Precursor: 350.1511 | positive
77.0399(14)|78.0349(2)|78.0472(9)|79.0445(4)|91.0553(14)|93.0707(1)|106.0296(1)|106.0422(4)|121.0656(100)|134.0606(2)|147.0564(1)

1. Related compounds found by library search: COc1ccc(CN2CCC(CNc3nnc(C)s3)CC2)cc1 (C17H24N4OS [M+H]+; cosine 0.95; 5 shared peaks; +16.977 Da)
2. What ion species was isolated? [M+H]+
3. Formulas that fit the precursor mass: C19H24ClNO3 (-1.9 ppm), C20H19N3O3 (+3.4 ppm), C16H25ClFNO4 (-5.1 ppm), C13H26ClF2NO5 (-8.4 ppm); 62 CHNOPSFCl formulas within 10 ppm
4. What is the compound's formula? C20H19N3O3
5. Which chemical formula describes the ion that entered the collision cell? C20H20N3O3+
6. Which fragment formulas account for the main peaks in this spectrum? 121.0656 C8H9O+, 91.0553 C7H7+, 78.0472 C6H6+, 77.0399 C6H5+
7. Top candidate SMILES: COc1ccc(CN(C(=O)c2cc(-c3cccnc3)on2)C2CC2)cc1
8. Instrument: Bruker timsTOF Pro 2
9. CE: 60 eV
10. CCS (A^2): 197.4
